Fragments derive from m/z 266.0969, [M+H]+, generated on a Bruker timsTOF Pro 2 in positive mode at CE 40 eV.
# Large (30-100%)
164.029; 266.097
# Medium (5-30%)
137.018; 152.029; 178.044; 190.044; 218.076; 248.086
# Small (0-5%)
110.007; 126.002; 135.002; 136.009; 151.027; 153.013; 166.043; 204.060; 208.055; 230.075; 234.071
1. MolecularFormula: C12H15N3O2S
2. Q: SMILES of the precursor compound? C1C(CO)C(O)CCN1c1ncnc2sccc12
